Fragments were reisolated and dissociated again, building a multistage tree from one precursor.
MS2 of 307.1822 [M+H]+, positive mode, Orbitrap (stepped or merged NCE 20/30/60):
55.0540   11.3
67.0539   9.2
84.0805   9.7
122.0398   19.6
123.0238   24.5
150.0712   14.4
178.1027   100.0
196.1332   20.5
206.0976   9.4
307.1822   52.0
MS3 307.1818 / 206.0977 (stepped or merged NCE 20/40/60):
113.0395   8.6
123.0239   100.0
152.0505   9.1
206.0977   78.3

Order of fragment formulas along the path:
C17H24FN2O2+, minus C5H11NO gives C12H13FNO+
{"formula": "C17H23FN2O2", "smiles": "O=C(NC1CCCN(c2ccccc2F)C1)C1CCOCC1"}
